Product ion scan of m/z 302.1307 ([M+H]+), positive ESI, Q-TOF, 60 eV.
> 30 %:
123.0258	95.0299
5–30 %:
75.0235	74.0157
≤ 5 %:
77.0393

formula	C16H16FN3O2
smiles	C(=O)(c1ccccc1F)N1CCC2CCC21c1nnc(C)o1
